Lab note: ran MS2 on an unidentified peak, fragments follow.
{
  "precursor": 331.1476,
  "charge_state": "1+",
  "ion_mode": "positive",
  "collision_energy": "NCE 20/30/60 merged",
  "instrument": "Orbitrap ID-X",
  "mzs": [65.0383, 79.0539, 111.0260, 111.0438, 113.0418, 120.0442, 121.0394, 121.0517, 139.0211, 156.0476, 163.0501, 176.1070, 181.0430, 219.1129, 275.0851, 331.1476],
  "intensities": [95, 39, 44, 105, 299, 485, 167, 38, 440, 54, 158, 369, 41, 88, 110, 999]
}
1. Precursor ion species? [M+H]+
2. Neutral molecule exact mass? 330.1402
3. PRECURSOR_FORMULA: C18H23N2O2S+
4. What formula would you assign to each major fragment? 275.0851 C14H15N2O2S+, 219.1129 C12H15N2O2+, 176.1070 C11H14NO+, 163.0501 C8H7N2O2+, 139.0211 C7H7OS+, 120.0442 C7H6NO+, 113.0418 C6H9S+, 65.0383 C5H5+
5. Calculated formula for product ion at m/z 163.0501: C8H7N2O2+
6. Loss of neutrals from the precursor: C4H8 (butene) to 275.0851
7. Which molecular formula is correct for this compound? C18H22N2O2S
8. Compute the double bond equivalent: 9
9. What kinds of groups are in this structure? amide, benzene ring, thiophene
10. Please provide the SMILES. Cc1scc(C(=O)NN=Cc2ccc(OCC(C)C)cc2)c1C
